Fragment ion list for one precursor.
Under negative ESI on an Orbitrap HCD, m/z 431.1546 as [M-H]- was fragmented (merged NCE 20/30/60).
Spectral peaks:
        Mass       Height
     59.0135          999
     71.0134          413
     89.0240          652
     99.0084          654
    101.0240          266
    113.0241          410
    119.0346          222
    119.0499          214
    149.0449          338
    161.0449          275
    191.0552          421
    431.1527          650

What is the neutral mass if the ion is [M-H]-? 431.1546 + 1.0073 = 432.1619 Da.
Entry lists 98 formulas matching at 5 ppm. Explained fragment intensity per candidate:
C16H20N10O5 +0.1 ppm, 100%
C20H29FO7S +0.2 ppm, 100%
C18H23F3N4O5 -0.4 ppm, 100%
C19H28O11 -3.0 ppm, 100%
Candidate C19H28O11 preferred (-3.0 ppm, RDBE 6); candidates such as C16H20N10O5 achieve the same coverage only with more heteroatom kinds.
Explaining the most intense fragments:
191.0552 C7H11O6-, loss of C12H16O5
99.0084 C4H3O3-, loss of C15H24O8
89.0240 C3H5O3-, loss of C16H22O8
71.0134 C3H3O2-, loss of C16H24O9
59.0135 C2H3O2-, loss of C17H24O9; acetate or sugar cross-ring ion
Annotation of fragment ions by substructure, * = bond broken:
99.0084 *C1OCC(*)(O)C1O
Everything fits Darendoside A, C19H28O11, SMILES OCC1OC(OCCc2ccc(O)cc2)C(OC2OCC(O)(CO)C2O)C(O)C1O.
No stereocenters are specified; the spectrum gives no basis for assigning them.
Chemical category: Organic oxygen compounds > Organooxygen compounds > Carbohydrates and carbohydrate conjugates
Typical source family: Lamiaceae
